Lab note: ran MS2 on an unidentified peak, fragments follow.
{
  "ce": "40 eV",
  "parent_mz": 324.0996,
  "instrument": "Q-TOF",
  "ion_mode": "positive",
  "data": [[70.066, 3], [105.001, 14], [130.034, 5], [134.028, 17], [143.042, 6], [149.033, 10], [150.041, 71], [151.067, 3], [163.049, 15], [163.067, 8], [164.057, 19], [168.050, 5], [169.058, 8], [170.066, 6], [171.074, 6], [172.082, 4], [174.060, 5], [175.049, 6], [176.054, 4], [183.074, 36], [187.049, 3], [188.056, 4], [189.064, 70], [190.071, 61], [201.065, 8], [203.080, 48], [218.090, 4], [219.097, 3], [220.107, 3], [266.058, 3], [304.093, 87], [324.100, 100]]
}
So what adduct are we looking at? [M+H]+. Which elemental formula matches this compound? C12H16F3N3O2S. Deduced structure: O=S(=O)(NCC1CCc2nc(C(F)(F)F)cn2C1)C1CC1.
